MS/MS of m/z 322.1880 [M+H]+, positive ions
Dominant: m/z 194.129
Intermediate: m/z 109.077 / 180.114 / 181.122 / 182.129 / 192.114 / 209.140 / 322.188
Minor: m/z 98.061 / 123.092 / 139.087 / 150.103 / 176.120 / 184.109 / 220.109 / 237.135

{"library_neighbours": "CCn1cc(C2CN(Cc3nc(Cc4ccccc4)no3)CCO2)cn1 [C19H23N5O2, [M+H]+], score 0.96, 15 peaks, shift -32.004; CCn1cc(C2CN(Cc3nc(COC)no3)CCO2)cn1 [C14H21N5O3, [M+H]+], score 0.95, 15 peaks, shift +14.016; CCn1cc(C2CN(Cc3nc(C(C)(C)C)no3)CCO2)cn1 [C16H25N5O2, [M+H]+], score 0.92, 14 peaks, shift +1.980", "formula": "C15H23N5O3", "groups": "methoxy; tertiary amine; morpholine; pyrazole", "smiles": "CCn1cc(C2CN(Cc3nc(CCOC)no3)CCO2)cn1", "instrument": "Bruker timsTOF Pro 2", "collision_energy": "20 eV", "ccs": "169.2"}
